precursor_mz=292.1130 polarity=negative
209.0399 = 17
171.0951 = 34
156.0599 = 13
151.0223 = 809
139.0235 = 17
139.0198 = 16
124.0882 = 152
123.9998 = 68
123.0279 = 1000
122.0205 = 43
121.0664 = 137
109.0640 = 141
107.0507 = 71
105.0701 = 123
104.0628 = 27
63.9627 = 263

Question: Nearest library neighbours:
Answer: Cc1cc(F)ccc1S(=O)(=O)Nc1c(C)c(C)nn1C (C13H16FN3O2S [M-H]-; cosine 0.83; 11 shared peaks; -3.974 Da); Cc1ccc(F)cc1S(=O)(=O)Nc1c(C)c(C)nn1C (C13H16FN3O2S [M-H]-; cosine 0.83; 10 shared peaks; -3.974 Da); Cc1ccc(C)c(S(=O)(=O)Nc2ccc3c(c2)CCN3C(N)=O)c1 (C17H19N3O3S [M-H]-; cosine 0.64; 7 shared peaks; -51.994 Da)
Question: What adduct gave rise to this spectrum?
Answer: [M-H]-
Question: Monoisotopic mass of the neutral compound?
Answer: 293.1198
Question: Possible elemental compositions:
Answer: C14H16F5N (0.0 ppm), C12H13F2N7 (+0.8 ppm), C8H18F3N3O5 (+1.4 ppm), C14H19N3O2S (+1.6 ppm), C10H19N3O7 (-6.9 ppm); 29 CHNOPSFCl formulas within 10 ppm
Question: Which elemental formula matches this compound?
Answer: C14H19N3O2S
Question: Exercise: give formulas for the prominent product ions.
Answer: 151.0223 C8H7OS-; 123.0279 C7H7S-; 63.9627 O2S-
Question: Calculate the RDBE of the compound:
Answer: 7
Question: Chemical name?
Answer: 2,5-dimethyl-N-(1,3,4-trimethyl-1H-pyrazol-5-yl)benzene-1-sulfonamide
Question: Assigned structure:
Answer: Cc1ccc(C)c(S(=O)(=O)Nc2c(C)c(C)nn2C)c1
Question: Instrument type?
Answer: Bruker timsTOF Pro 2
Question: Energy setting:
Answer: 60 eV
Question: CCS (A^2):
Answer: 165.6
